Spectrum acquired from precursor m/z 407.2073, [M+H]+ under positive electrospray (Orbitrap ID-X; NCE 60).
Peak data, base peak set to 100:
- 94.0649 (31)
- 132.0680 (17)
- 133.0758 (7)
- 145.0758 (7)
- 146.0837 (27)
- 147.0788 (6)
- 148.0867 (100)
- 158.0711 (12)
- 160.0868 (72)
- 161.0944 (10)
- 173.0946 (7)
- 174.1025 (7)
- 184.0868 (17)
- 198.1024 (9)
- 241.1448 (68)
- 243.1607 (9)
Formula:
C23H26N4O3
2D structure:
COc1ccccc1OCC(=O)N1CC2CN(c3nc4ccccc4n3C)CC2C1
